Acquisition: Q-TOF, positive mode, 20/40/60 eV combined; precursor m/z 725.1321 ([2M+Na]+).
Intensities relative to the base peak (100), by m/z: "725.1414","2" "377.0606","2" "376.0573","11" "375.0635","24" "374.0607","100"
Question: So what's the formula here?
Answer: C15H17N3O3S2
